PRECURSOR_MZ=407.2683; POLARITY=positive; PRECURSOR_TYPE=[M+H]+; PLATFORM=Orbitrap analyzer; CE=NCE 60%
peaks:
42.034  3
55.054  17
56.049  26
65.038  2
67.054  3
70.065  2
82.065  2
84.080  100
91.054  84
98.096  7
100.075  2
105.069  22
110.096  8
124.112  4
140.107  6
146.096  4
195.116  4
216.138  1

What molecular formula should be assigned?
C26H34N2O2
Give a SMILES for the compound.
Cc1cccc(CC(=O)N2CCC(N3CCCC3COCc3ccccc3)CC2)c1
